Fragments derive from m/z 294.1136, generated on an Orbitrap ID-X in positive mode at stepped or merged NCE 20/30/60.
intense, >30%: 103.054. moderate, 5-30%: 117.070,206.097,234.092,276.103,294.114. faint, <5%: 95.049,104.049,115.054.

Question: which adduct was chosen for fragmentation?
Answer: [M+H]+
Question: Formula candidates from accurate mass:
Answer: C12H21Cl2N3O (+0.5 ppm), C9H17FN5O3P (+3.5 ppm), C18H15NO3 (+3.9 ppm), C9H20N5O2PS (-4.1 ppm); 17 CHNOPSFCl formulas within 5 ppm
Question: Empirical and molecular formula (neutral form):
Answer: C18H15NO3
Question: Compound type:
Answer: Oxazoles
Question: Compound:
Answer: oxaprozin
Question: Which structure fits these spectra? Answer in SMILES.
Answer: O=C(O)CCc1nc(-c2ccccc2)c(-c2ccccc2)o1
